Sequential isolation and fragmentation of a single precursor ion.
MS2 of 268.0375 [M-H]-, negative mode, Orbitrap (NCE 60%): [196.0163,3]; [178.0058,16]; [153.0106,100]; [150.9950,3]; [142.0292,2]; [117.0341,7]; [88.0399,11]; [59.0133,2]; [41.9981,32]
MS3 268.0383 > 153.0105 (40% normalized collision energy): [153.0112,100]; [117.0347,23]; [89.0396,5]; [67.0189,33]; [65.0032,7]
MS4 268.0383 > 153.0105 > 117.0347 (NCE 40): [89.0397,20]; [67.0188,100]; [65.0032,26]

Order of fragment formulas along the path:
C12H11ClNO4- -(C4H5NO3)-> C8H6ClO- -(ClH)-> C8H5O-
Q: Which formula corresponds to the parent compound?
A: C12H12ClNO4
Q: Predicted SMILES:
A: N(CCC(=O)O)C(=O)C1Cc2cc(Cl)ccc2O1
